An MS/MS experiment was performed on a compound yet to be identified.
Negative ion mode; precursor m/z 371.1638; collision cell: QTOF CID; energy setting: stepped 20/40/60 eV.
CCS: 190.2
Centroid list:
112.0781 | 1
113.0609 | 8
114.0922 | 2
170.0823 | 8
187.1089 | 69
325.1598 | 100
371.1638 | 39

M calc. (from [M+HCOO]-): 371.1638 - 44.9982 = 326.1656 Da
Formula: C16H26N2O3S, -2.5 ppm, RDBE 5 (one of 38 candidates at 10 ppm).
Diagnostic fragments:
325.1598 C16H25N2O3S-, loss of formic acid from the adduct (CH2O2)
187.1089 C8H15N2O3-, loss of C9H12O2S
170.0823 C8H12NO3-, loss of C9H15NO2S
113.0609 C6H9O2-, loss of C11H18N2O3S
Structure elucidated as Cc1ccc(CC(C)NC(=O)NCC2(CO)CCOCC2)s1; its formula is C16H26N2O3S.
